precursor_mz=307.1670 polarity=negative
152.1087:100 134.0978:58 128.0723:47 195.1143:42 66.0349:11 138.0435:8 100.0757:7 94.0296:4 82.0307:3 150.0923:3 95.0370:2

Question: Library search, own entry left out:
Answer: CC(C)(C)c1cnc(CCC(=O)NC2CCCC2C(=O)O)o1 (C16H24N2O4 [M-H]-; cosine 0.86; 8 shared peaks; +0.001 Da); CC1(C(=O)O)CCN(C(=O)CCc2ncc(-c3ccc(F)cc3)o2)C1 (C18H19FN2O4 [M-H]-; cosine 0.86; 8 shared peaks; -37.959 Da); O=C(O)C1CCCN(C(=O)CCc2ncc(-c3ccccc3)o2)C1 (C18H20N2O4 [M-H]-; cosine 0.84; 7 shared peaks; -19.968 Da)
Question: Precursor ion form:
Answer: [M-H]-
Question: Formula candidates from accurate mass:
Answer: C16H30ClFS (+0.6 ppm), C16H24N2O4 (+2.2 ppm), C14H29FN2S2 (-4.4 ppm), C16H25ClN4 (-8.1 ppm), C13H28N2O4S (-8.8 ppm); 22 CHNOPSFCl formulas within 10 ppm
Question: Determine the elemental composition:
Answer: C16H24N2O4
Question: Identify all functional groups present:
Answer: carboxylic acid, amide, pyrrolidine
Question: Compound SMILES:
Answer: CC1CN(C(=O)CCc2ncc(C(C)(C)C)o2)CC1C(=O)O
Question: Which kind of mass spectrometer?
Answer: Bruker timsTOF Pro 2
Question: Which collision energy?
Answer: 40 eV
Question: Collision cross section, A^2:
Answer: 178.7
